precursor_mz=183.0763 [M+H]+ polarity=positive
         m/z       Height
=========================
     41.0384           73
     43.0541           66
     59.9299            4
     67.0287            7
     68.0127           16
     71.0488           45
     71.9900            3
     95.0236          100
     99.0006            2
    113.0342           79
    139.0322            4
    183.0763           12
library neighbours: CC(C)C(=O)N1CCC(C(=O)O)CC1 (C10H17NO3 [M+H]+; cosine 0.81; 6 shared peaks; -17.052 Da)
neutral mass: 182.0691
formula: C8H10N2O3
groups: carboxylic acid; imidazole
smiles: O=C(O)c1cn(C2CCOC2)cn1
name: 1-(Oxolan-3-yl)-1H-imidazole-4-carboxylic acid
instrument: Orbitrap ID-X
collision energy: 60% (normalized)
